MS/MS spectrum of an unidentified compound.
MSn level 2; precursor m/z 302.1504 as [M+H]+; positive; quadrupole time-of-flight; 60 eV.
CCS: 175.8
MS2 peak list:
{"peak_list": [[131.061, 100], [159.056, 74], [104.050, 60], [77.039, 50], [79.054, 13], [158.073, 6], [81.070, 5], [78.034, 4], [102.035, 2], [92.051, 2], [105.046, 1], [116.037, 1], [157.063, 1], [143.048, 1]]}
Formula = C16H19N3O3
Rdbe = 9
Name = 1-{7-methylimidazo[1,2-a]pyridine-2-amido}cyclohexane-1-carboxylic acid
Smiles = Cc1ccn2cc(C(=O)NC3(C(=O)O)CCCCC3)nc2c1
